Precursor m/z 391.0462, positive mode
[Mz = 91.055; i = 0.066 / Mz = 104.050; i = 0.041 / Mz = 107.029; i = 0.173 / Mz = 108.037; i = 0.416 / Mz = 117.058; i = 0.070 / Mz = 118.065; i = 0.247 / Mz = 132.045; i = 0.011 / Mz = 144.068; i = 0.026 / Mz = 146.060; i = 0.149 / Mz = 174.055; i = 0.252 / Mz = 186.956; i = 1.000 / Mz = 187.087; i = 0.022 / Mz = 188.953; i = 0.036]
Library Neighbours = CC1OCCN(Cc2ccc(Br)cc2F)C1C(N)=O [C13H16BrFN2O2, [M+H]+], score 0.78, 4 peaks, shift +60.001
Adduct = [M+H]+
Neutral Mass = 390.0379
Formula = C18H16BrFN2O2
Precursor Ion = C18H17BrFN2O2+
Fragments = 186.956 C7H5BrF+, 174.055 C10H8NO2+, 118.065 C8H8N+, 108.037 C7H5F+, 107.029 C7H4F+
Groups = amide, lactam, benzene ring, aryl fluoride, aryl bromide
Smiles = CN(Cc1cc(Br)ccc1F)C(=O)c1ccc2c(c1)CCC(=O)N2
Instrument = Bruker timsTOF Pro 2
Collision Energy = 60 eV
Ccs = 184.8
